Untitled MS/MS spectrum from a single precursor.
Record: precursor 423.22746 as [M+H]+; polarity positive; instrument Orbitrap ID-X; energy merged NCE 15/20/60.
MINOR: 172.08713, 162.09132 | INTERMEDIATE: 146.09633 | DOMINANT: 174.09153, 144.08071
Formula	C25H30N2O4
Groups	carboxylic acid; methoxy; tertiary amine; benzene ring; indole; piperidine
Name	Iptacopan
Smiles	CCOC1CCN(Cc2c(OC)cc(C)c3[nH]ccc23)C(c2ccc(C(=O)O)cc2)C1
